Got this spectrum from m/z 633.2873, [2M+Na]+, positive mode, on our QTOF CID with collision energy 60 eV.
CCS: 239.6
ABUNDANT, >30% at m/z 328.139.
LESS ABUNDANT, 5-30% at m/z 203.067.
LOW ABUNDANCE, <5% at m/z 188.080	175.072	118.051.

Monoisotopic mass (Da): 305.1488
Empirical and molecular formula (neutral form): C14H19N5O3
Major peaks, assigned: 328.139 C14H19N5NaO3+; 188.080 C8H11N3NaO+
Best-matching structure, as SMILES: Cc1cc(CC(=O)NC2COCC2Oc2cnn(C)c2)n[nH]1
